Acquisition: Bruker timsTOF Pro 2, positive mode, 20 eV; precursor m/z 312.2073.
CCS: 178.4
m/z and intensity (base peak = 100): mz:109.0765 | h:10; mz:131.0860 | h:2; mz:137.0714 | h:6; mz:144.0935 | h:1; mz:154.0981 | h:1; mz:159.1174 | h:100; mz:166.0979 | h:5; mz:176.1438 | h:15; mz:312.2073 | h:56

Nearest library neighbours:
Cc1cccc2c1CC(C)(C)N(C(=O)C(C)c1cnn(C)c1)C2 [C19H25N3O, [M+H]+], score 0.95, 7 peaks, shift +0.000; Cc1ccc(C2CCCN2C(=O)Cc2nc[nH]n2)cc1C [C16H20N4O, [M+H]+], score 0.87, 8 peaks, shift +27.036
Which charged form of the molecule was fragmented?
[M+H]+
Formula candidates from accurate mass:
C19H25N3O (+0.8 ppm), C9H23F2N9O (+2.1 ppm), C16H26FN3O2 (-2.8 ppm), C9H26FN9S (-5.0 ppm), C16H29N3OS (-10.0 ppm); 16 CHNOPSFCl formulas within 10 ppm
So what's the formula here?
C19H25N3O
Any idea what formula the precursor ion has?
C19H26N3O+
Degrees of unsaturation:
9
Q: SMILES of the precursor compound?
Cc1ccc2c(c1)CN(C(=O)C(C)c1cnn(C)c1)C(C)(C)C2
Chemical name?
2-(1-methyl-1H-pyrazol-4-yl)-1-(3,3,7-trimethyl-1,2,3,4-tetrahydroisoquinolin-2-yl)propan-1-one
